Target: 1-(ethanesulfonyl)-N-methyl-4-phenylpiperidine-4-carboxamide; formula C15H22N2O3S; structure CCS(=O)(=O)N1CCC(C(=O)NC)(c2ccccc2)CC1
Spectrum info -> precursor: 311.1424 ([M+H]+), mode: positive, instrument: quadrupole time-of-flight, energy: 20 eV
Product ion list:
122.028 4
131.086 17
143.086 3
148.043 5
252.106 100
254.104 7
311.143 9
CCS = 167.0
